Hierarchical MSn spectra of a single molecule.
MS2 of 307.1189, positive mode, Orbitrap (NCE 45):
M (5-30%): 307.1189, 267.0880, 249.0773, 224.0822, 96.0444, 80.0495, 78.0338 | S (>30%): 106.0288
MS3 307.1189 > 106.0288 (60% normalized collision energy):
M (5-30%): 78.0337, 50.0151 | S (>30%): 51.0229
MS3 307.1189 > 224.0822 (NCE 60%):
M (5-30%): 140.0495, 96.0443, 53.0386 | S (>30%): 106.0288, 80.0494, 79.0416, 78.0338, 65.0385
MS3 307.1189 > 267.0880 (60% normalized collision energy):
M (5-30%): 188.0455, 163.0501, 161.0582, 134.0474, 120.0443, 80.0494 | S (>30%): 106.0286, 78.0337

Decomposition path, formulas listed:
C17H15N4O2+ -(C11H11N3O)-> C6H4NO+
C17H15N4O2+ -(C3H4)-> C14H11N4O2+
{"adduct": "[M+H]+", "formula": "C17H14N4O2", "smiles": "O=C(Nc1ccc2ncn(C3CC3)c(=O)c2c1)c1cccnc1"}
